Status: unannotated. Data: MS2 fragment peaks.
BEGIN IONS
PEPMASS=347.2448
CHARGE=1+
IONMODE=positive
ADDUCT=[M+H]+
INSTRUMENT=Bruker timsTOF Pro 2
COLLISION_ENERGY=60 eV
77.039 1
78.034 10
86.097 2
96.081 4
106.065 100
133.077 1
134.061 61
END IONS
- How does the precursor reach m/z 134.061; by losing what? C11H23N3O
- From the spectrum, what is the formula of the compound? C19H30N4O2
- Double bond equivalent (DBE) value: 7
- Contained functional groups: amide, tertiary amine, pyridine, piperidine
- 2D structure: C(CC(=O)NC1CCN(CC(=O)N(CC)CC)CC1)c1ccccn1
